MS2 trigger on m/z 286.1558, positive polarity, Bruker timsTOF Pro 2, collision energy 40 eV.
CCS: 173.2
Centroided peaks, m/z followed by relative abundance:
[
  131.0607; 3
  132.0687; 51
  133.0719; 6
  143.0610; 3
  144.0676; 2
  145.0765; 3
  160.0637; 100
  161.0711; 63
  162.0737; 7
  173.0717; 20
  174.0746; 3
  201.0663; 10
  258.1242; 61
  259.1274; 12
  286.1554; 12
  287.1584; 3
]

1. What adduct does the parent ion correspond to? [M+H]+
2. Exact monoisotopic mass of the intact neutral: 285.1477
3. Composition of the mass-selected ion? C16H20N3O2+
4. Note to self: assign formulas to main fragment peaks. 258.1242 C14H16N3O2+, 173.0717 C10H9N2O+, 161.0711 C9H9N2O+, 160.0637 C9H8N2O+, 132.0687 C8H8N2+
5. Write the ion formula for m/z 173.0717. C10H9N2O+
6. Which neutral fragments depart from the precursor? C2H4 (ethylene) to 258.1242
7. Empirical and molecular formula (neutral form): C16H19N3O2
8. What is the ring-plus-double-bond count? 9
9. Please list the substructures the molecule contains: amide, benzene ring, imidazole
10. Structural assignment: O=C(COc1cccc(-n2ccnc2)c1)NCC1CCC1
